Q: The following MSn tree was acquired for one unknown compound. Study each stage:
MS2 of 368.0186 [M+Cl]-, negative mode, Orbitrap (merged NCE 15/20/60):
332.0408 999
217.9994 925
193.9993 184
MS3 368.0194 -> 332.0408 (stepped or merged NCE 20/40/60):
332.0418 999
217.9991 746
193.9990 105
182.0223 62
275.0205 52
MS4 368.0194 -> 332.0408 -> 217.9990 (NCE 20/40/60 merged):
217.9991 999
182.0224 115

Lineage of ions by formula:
C13H11Cl2F3N3O2- -(ClH)-> C13H10ClF3N3O2-
{"formula": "C13H11ClF3N3O2", "smiles": "Cn1c(Nc2ccc(Cl)c(C(F)(F)F)c2)cc(=O)n(C)c1=O"}
